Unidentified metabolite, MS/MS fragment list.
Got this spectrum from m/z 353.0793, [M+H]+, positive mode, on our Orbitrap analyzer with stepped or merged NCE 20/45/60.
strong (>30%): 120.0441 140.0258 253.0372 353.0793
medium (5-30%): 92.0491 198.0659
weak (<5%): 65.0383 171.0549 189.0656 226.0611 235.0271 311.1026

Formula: C18H13ClN4O2
Smiles: NC1=C(c2nc(=O)c3ccccc3[nH]2)C(=O)CN1c1ccc(Cl)cc1
